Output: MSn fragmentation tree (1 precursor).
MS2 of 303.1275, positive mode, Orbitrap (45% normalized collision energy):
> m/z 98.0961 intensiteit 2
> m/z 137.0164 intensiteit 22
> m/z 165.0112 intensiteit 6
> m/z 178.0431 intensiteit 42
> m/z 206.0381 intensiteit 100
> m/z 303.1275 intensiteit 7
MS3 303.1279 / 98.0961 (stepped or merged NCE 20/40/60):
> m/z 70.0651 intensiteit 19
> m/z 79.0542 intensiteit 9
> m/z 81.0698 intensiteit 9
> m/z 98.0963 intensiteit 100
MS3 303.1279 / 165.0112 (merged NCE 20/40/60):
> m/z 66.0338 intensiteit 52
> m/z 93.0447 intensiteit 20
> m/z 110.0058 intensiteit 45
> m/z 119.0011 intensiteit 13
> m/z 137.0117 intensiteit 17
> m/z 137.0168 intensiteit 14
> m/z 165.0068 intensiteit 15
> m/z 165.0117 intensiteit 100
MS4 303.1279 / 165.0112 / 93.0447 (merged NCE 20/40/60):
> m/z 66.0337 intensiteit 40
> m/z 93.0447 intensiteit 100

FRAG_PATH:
C15H19N4OS+, minus C9H7N3OS gives C6H12N+
What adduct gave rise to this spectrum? [M+H]+
MolecularFormula: C15H18N4OS
Suggested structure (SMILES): Cc1nc(N)c2c(C)c(C(=O)N3CCCC4CC43)sc2n1
